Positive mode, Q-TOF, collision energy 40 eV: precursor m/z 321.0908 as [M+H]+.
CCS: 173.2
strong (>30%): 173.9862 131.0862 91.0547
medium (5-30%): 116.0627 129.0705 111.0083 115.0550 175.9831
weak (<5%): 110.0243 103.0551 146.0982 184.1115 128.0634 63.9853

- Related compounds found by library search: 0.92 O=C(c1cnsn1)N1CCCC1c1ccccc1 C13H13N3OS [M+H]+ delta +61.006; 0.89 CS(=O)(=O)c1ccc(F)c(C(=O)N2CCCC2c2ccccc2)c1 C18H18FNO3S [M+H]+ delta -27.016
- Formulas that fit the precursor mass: C15H16N2O4S (+1.4 ppm), C12H14F6O3 (-3.7 ppm), C7H12F4N6O4 (-6.5 ppm), C15H16F4OS (-7.1 ppm), C15H13FN2O5 (+8.4 ppm); 78 CHNOPSFCl formulas within 10 ppm
- What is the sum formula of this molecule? C15H16N2O4S
- Do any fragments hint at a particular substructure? 91.0547 = benzyl/tropylium
- Best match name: 5-(2-phenylpyrrolidine-1-carbonyl)furan-2-sulfonamide
- Structure, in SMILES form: c1(S(N)(=O)=O)ccc(C(=O)N2CCCC2c2ccccc2)o1
